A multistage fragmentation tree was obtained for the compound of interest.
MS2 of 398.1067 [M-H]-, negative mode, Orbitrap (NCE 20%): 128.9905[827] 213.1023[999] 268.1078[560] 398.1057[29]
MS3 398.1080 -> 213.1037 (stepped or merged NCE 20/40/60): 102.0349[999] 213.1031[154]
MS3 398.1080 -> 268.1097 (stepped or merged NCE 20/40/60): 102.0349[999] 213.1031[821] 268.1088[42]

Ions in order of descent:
C21H18ClFN3O2- -(C8H5ClFNO)-> C13H13N2O-
C21H18ClFN3O2- -(C6H4ClF)-> C15H14N3O2-
1. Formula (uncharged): C21H19ClFN3O2
2. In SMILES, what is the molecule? C(=O)(NCc1nn(C2CCCC2)c(=O)c2ccccc12)c1c(F)cccc1Cl
